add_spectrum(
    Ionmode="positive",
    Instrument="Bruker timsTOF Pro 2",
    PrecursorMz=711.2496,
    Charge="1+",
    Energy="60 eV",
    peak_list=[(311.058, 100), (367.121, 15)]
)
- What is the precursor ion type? [2M+Na]+
- Which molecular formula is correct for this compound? C17H20N4O2S
